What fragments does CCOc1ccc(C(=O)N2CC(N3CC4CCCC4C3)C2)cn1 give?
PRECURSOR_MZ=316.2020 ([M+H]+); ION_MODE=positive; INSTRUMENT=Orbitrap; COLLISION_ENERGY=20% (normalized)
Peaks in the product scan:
strong (>30%): 316.202 [C18H26N3O2+] 150.128 [C10H16N+]
medium (5-30%): 150.055 [C8H8NO2+]
weak (<5%): 166.146 [C10H18N2+] 273.160 [C16H21N2O2+] 165.138 [C10H17N2+] 112.112 [C7H14N+] 124.112 [C8H14N+] 207.113 [C11H15N2O2+]
